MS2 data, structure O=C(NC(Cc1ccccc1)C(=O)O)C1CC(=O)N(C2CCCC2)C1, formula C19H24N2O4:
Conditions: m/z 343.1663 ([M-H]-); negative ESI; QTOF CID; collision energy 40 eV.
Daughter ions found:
202.0871 664
195.1139 138
178.0869 128
164.0716 406
147.0455 332
103.0544 152
98.0239 999
91.0542 306
Collision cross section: 190.2
